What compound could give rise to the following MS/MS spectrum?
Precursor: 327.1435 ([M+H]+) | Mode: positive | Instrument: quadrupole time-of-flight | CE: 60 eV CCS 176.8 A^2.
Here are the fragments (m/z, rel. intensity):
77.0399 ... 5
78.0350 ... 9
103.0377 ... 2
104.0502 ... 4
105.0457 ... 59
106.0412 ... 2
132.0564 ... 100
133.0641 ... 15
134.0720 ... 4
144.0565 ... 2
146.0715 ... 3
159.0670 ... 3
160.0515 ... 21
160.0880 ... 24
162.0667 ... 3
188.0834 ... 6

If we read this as [M+H]+, the neutral should be 327.1435 - 1.0073 = 326.1362 Da.
Formula: C15H17F3N4O, +2.4 ppm, RDBE 8 (one of 46 candidates at 10 ppm).
So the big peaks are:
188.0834 C10H10N3O+, loss of C5H8F3N
162.0667 C8H8N3O+, loss of C7H10F3N
160.0515 C8H6N3O+, loss of C7H12F3N
159.0670 C8H7N4+, loss of C7H11F3O
The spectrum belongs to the C15H17F3N4O compound CCn1ncc2cc(C(=O)NCC3(C(F)(F)F)CC3)c(C)nc21.
